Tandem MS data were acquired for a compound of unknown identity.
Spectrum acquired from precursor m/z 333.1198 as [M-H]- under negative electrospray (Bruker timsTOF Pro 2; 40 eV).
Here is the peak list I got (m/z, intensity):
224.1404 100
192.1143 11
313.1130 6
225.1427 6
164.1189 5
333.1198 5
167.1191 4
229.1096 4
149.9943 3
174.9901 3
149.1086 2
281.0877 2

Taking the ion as [M-H]-, the neutral mass is 333.1198 + 1.0073 = 334.1271 Da.
Elemental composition C13H20F2N4O2S (-1.3 ppm, RDBE 5), picked from 61 formulas within 10 ppm.
Fragments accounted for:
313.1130 C13H18FN4O2S-, loss of hydrogen fluoride (FH)
167.1191 C9H15N2O-, loss of C4H4F2N2OS
Which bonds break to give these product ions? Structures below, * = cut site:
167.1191 *CC1(CCC)CCCN1C(=O)N*
Record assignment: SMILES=CCCC1(COC)CCCN1C(=O)Nc1nnc(C(F)F)s1; formula=C13H20F2N4O2S
